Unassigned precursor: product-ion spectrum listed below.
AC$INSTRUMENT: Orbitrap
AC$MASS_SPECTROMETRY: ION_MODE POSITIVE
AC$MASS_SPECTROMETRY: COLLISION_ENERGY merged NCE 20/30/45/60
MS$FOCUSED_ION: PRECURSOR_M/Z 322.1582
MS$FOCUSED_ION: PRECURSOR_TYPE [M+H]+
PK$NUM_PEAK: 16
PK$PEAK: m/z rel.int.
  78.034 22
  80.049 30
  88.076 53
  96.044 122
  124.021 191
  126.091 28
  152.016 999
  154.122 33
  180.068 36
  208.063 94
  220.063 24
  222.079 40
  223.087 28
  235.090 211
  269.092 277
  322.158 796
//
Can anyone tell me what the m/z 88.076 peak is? C4H10NO+
Parent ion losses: C4H9NO (morpholine) to 235.090
What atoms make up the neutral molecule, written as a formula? C16H23N3O2S
From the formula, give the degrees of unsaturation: 7
Functional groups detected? amide, tertiary amine, thioether, pyridine, morpholine
2D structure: CSc1ncccc1C(=O)NCC1(N2CCOCC2)CCC1
